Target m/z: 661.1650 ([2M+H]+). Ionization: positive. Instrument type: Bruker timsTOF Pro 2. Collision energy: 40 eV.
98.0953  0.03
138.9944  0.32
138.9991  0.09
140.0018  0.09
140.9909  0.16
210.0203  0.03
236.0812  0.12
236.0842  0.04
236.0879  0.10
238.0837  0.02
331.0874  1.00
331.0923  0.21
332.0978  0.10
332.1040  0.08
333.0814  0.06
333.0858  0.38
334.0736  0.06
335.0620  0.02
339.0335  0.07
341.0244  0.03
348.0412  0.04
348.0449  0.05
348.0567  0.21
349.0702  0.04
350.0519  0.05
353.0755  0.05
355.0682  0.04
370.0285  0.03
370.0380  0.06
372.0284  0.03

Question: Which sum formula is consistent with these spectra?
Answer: C14H19ClN2O3S
Question: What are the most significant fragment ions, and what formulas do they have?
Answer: 331.0874 C14H20ClN2O3S+; 236.0842 C13H15ClNO+; 138.9944 C7H4ClO+
Question: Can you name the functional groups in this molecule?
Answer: amide, sulfonamide, benzene ring, piperidine, aryl chloride
Question: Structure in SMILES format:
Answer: CS(=O)(=O)NCC1CCCCN1C(=O)c1ccccc1Cl
